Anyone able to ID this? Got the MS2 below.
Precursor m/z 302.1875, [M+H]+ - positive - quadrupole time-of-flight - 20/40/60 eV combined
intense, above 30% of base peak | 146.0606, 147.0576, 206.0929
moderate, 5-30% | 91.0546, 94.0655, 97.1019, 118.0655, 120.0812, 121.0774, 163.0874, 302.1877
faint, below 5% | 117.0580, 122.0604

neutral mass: 301.1790
fragments: 206.0929 C10H12N3O2+, 163.0874 C9H11N2O+, 147.0576 C8H7N2O+, 146.0606 C9H8NO+, 121.0774 C7H9N2+, 120.0812 C8H10N+, 118.0655 C8H8N+, 97.1019 C7H13+
formula: C17H23N3O2
groups: imide; aniline nitrogen; urea; benzene ring
smiles: CC1CCCC(Nc2ccc(C3CC(=O)NC(=O)N3)cc2)C1
name: 6-{4-[(3-methylcyclohexyl)amino]phenyl}-1,3-diazinane-2,4-dione
